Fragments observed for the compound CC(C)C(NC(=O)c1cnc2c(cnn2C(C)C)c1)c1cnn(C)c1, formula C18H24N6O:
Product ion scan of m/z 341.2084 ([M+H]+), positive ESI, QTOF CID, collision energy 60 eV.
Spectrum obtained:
High | 95.0611; 118.0405; 146.0358; 163.0620
Mid | 80.0503; 81.0579; 83.0611; 94.0659; 96.0812; 107.0611; 109.0768; 120.0560; 136.0512; 137.1079
Low | 77.0393; 92.0501; 110.0970; 121.0764; 122.0844; 148.0509
CCS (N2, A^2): 199.1
